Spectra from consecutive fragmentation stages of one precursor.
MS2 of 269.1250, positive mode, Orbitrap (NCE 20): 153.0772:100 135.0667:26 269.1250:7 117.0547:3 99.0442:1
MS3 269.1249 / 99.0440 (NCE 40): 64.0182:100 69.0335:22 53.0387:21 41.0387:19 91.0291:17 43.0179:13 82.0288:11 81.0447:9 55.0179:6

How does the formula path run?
C11H17N4O4+, minus C6H10N4O2 gives C5H7O2+
{"adduct": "[M+H]+", "formula": "C11H16N4O4", "name": "pentostatin", "smiles": "OCC1OC(n2cnc3c2NC=NCC3O)CC1O"}
